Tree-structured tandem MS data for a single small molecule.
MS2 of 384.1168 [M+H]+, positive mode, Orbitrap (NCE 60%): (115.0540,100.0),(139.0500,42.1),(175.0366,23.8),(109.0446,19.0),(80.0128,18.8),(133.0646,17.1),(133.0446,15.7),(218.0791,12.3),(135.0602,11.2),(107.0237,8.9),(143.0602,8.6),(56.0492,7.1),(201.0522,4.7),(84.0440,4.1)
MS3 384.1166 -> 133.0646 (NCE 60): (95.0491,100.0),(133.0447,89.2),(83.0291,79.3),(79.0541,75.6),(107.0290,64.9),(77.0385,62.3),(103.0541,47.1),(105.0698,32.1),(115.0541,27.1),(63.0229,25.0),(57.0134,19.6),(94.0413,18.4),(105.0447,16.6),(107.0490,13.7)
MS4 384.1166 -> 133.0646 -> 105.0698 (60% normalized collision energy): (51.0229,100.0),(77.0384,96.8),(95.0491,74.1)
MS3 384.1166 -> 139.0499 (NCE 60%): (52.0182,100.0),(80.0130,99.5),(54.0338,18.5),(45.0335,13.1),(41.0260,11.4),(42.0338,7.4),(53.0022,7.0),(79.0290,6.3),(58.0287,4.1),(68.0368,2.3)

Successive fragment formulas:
C17H17F3N3O4+ -(C8H8F3N3O3)-> C9H9O+ -(CO)-> C8H9+
C17H17F3N3O4+ -(C11H10F3NO2)-> C6H7N2O2+
Q: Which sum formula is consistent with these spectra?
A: C17H16F3N3O4
Q: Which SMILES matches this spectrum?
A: c1(OC(F)(F)F)ccc(C2(NC(=O)Cn3cc(C(=O)OC)cn3)CC2)cc1
